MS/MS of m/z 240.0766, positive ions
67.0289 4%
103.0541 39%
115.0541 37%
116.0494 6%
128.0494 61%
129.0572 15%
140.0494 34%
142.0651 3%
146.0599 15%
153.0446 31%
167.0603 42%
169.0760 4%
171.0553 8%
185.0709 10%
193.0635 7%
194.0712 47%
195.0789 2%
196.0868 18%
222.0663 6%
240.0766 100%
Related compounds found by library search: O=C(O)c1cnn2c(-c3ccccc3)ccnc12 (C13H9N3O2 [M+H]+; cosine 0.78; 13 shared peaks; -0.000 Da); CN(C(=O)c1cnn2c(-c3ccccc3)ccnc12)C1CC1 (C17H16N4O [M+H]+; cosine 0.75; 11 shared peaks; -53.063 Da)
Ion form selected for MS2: [M+H]+
Formula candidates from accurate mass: C13H9N3O2 (-0.6 ppm), C10H13ClF3N (+1.9 ppm), C8H10ClN7 (+2.9 ppm); 7 CHNOPSFCl formulas within 5 ppm
Which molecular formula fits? C13H9N3O2
Calc. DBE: 11
Which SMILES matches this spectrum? O=C(O)c1cc2nccc(-c3ccccc3)n2n1
Which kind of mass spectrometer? Orbitrap ID-X
Which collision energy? NCE 45
